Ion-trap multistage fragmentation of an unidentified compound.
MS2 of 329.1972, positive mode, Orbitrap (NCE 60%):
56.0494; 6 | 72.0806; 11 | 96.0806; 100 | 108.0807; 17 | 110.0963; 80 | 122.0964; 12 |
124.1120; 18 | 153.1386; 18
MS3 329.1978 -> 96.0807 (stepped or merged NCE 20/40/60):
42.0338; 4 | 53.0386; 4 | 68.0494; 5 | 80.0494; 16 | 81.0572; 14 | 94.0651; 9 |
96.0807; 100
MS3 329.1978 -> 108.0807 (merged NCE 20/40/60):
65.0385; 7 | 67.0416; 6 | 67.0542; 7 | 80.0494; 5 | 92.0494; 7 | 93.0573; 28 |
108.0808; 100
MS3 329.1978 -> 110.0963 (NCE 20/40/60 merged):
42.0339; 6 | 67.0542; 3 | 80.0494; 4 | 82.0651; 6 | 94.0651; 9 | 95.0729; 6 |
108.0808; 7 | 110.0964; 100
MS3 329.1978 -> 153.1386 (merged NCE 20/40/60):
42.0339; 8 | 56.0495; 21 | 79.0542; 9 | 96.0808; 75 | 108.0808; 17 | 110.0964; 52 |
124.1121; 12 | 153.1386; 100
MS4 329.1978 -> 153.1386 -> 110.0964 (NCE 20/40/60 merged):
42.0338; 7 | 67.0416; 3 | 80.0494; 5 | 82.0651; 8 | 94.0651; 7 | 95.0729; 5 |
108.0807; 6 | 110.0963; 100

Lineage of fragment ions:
C18H25N4O2+ -(C12H15N3O2)-> C6H10N+
C18H25N4O2+ -(C11H15N3O2)-> C7H10N+
C18H25N4O2+ -(C11H13N3O2)-> C7H12N+
C18H25N4O2+ -(C9H8N2O2)-> C9H17N2+ -(C2H5N)-> C7H12N+
adduct	[M+H]+
formula	C18H24N4O2
name	2-{1-[3-(4-methoxyphenyl)-1,2,4-oxadiazol-5-yl]ethyl}-2,7-diazaspiro[4.4]nonane
smiles	C1CC2(CCNC2)CN1C(C)c1nc(-c2ccc(OC)cc2)no1
